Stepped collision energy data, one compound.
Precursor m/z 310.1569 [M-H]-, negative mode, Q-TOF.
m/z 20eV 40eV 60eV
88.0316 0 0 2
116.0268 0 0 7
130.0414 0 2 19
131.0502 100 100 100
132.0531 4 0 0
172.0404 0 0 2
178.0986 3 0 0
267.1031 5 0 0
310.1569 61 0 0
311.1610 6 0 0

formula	C18H21N3O2
smiles	c1nn(C)cc1C(NC(=O)c1coc2c(C)cccc12)C(C)C
